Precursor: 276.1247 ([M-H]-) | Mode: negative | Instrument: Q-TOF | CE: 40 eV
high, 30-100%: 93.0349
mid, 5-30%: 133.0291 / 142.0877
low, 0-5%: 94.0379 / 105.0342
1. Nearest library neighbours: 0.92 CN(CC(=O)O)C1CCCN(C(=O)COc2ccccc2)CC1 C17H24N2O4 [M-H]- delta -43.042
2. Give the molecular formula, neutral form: C15H19NO4
3. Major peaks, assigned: 142.0877 C7H12NO2-, 133.0291 C8H5O2-, 93.0349 C6H5O-
4. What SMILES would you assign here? CC1CCCN(C(=O)COc2ccccc2)C1C(=O)O
5. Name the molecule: 3-methyl-1-(2-phenoxyacetyl)piperidine-2-carboxylic acid
